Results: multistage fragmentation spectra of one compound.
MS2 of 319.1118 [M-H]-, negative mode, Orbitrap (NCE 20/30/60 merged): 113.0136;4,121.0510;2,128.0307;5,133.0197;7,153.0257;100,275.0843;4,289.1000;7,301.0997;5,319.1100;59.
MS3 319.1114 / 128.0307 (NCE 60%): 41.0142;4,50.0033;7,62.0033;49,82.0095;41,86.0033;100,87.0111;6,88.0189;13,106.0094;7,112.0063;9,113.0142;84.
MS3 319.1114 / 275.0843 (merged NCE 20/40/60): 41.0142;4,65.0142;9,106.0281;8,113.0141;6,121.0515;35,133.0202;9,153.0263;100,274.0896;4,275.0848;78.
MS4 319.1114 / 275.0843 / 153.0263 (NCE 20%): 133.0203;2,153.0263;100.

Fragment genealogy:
C14H13F2N6O-, minus C2H4O gives C12H9F2N6-
formula	C14H14F2N6O
smiles	Cn1ncc2c(NCCO)nc(Nc3ccc(F)c(F)c3)nc21
